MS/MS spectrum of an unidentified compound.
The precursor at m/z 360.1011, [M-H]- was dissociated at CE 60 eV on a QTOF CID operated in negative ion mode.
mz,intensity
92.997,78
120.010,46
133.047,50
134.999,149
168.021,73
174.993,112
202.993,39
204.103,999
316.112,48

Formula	C19H20ClNO4
Smiles	O=C(O)CCC1CCCN(C(=O)c2ccc(-c3ccccc3Cl)o2)C1
